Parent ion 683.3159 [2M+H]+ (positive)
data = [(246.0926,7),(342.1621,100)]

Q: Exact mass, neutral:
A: 341.1540
Q: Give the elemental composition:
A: C19H20FN3O2
Q: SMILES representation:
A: Cc1n[nH]c(C)c1C1CCCN1C(=O)c1cc2c(C)ccc(F)c2o1
Q: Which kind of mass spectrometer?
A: Bruker timsTOF Pro 2
Q: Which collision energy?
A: 20 eV
Q: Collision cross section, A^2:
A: 253.3
